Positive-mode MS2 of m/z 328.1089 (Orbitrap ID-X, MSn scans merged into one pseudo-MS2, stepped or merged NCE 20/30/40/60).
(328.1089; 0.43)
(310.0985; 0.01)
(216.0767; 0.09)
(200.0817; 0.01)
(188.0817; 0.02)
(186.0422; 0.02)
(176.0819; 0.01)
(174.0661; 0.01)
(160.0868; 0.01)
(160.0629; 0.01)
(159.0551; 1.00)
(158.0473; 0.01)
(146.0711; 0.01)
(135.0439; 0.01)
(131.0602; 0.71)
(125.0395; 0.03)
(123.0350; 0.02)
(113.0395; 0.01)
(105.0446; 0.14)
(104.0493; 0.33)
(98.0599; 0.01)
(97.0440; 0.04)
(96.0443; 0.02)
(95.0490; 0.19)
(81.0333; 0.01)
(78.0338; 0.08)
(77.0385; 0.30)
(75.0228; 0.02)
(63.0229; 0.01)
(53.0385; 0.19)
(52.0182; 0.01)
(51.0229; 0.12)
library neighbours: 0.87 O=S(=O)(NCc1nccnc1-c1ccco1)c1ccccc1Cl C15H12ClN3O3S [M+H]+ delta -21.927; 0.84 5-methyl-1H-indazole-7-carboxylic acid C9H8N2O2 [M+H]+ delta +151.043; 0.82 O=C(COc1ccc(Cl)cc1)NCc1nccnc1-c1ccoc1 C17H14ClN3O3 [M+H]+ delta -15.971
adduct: [M+H]+
formula: C17H14FN3O3
diagnostic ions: 77.0385 = phenyl
smiles: O=C(COc1ccc(F)cc1)NCc1nccnc1-c1ccco1
